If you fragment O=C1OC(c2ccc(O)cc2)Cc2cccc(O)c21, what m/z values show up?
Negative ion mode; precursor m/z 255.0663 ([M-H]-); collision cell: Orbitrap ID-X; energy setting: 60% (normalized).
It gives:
93.0343 31 C6H5O-
115.0550 14
117.0344 12 C8H5O-
119.0500 25 C8H7O-
121.0293 18 C7H5O2-
143.0499 100
167.0499 30
169.0656 43
180.0576 12 C13H8O-
181.0655 18 C13H9O-
182.0732 17 C13H10O-
183.0811 11 C13H11O-
208.0523 17 C14H8O2-
209.0601 61 C14H9O2-
210.0678 18 C14H10O2-
211.0758 45 C14H11O2-
